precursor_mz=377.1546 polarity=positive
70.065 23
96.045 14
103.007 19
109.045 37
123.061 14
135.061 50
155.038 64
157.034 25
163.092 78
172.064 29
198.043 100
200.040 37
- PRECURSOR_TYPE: [M+H]+
- Formula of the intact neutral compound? C19H22ClFN4O
- The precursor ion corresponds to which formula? C19H23ClFN4O+
- Peak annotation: 198.043 C8H9ClN3O+, 163.092 C11H12F+, 135.061 C9H8F+
- Candidate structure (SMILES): O=C(NCC1(Cc2ccc(F)cc2)CC1)N1CCC(n2cc(Cl)cn2)C1
- Instrument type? Bruker timsTOF Pro 2
- Collision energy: 40 eV
- Collision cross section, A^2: 183.7
